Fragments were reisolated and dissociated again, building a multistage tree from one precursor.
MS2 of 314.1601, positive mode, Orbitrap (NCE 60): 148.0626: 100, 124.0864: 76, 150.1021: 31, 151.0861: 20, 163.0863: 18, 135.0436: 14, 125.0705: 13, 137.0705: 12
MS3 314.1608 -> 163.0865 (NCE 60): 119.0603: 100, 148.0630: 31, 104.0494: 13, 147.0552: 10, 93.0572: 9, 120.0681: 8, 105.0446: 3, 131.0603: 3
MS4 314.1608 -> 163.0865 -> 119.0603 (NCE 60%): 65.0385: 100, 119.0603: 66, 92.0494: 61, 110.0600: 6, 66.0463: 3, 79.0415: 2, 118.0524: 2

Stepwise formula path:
C16H20N5O2+ -(C7H9N3O)-> C9H11N2O+ -(C2H4O)-> C7H7N2+
The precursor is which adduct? [M+H]+
Q: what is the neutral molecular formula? C16H19N5O2
Q: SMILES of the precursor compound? COc1cc(N2CCN(c3nc(C)cc(C)n3)CC2=O)ccn1
What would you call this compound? 4-(4,6-Dimethylpyrimidin-2-yl)-1-(2-methoxypyridin-4-yl)piperazin-2-one
